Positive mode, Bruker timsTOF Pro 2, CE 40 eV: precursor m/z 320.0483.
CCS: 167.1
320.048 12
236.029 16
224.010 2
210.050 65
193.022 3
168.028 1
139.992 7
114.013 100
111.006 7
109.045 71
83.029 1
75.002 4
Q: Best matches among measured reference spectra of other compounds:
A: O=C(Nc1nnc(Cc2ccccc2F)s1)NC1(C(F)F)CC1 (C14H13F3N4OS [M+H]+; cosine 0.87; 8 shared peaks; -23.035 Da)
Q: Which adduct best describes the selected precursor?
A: [M+H]+
Q: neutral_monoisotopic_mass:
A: 319.0402
Q: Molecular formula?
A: C12H9F4N3OS
Q: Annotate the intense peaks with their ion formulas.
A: 236.029 C10H7FN3OS+; 210.050 C9H9FN3S+; 139.992 C4H2N3OS+; 114.013 C3H4N3S+; 111.006 C3H2F3O+
Q: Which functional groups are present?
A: amide; benzene ring; trifluoromethyl; aryl fluoride
Q: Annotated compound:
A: 3,3,3-trifluoro-N-{5-[(4-fluorophenyl)methyl]-1,3,4-thiadiazol-2-yl}propanamide
Q: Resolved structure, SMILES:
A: O=C(CC(F)(F)F)Nc1nnc(Cc2ccc(F)cc2)s1
